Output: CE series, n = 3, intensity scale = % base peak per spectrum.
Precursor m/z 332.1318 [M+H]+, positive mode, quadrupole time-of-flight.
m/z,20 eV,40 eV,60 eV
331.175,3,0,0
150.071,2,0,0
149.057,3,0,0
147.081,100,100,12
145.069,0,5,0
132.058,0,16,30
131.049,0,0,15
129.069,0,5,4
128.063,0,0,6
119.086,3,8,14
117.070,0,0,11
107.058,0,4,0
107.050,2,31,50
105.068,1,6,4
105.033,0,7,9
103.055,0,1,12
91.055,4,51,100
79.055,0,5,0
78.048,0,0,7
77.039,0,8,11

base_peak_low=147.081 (C10H11O+); base_peak_high=91.055 (C7H7+)
{"fragments": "147.081 C10H11O+; 132.058 C9H8O+; 131.049 C9H7O+; 119.086 C9H11+; 117.070 C9H9+; 107.050 C7H7O+; 103.055 C8H7+; 91.055 C7H7+", "formula": "C18H21NO3S", "smiles": "Cc1ccc(S(=O)(=O)NCC2CCOc3ccccc32)cc1C"}
